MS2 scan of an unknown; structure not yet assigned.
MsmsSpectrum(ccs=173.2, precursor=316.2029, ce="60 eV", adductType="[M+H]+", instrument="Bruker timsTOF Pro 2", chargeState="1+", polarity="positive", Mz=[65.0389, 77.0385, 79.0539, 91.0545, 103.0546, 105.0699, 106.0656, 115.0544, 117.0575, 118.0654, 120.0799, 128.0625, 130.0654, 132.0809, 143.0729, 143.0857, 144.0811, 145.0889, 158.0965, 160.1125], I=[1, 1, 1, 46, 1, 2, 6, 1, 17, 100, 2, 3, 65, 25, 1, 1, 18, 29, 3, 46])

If [M+H]+ is correct, the neutral compound is 316.2029 - 1.0073 = 315.1956 Da.
19 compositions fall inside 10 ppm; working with C18H25N3O2 (+3.0 ppm; RDBE 8).
How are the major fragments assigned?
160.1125 C11H14N+, loss of C7H12N2O2
145.0889 C10H11N+, loss of C8H15N2O2
144.0811 C10H10N+, loss of C8H16N2O2
132.0809 C9H10N+, loss of C9H16N2O2
130.0654 C9H8N+, loss of C9H18N2O2
118.0654 C8H8N+, loss of C10H18N2O2
117.0575 C8H7N+, loss of C10H19N2O2
106.0656 C7H8N+, loss of C11H18N2O2
91.0545 C7H7+, loss of C11H19N3O2; benzyl/tropylium
Substructure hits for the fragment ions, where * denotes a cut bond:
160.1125 *CN1c2ccccc2CCC1C
145.0889 *N1c2ccccc2CCC1C
144.0811 *N1c2ccccc2CCC1C
132.0809 *C1CCc2ccccc2N1*
The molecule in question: 3-(2-methyl-1,2,3,4-tetrahydroquinolin-1-yl)-N-(1-methyl-2-oxopyrrolidin-3-yl)propanamide (C18H25N3O2), SMILES CC1CCc2ccccc2N1CCC(=O)NC1CCN(C)C1=O.
